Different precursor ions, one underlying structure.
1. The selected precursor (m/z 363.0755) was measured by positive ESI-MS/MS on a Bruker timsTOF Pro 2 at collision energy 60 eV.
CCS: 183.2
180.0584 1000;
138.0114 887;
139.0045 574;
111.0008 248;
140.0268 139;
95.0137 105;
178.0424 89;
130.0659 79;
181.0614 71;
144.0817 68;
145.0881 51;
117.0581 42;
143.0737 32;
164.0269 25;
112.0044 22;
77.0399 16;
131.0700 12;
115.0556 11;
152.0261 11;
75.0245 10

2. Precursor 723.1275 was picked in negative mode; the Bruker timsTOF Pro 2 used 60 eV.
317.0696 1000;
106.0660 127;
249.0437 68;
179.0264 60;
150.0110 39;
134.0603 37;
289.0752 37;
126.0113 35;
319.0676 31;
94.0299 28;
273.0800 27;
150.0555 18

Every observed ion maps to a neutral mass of 362.0682 from 363.0755 as [M+H]+; 362.0674 from 723.1275 as [2M-H]-.
- So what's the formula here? C17H15ClN2O5
- Major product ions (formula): from the [2M-H]- precursor, 317.0696 C16H14ClN2O3-, 249.0437 C12H10ClN2O2-, 179.0264 C10H8ClO-, 150.0110 C8H5ClN-, 106.0660 C7H8N-
- Compound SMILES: c1cccc(N2CCCC(NC(=O)c3ccc(C(=O)O)o3)C2=O)c1Cl
